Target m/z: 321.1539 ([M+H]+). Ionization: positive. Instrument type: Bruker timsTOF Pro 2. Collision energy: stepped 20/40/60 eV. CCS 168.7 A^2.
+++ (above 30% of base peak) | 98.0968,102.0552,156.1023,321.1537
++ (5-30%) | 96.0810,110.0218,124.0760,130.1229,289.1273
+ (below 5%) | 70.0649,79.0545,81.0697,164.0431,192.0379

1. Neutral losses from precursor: CH4O (methanol) to 289.1273
2. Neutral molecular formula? C13H19F3N4O2
3. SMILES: COCC1CCCN(C(=O)Nc2cnn(CC(F)(F)F)c2)C1
